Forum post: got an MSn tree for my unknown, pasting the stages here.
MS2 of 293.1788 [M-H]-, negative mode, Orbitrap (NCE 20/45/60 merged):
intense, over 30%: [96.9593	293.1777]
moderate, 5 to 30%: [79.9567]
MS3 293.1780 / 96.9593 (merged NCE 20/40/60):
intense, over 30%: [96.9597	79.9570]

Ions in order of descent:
C14H29O4S-, minus C14H28 gives HO4S-
{"formula": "C14H30O4S", "class": "Organic acids and derivatives > Organic sulfuric acids and derivatives > Sulfuric acid esters", "smiles": "CCCCCCCCCCCCCCOS(=O)(=O)O", "name": "myristyl sulfate"}
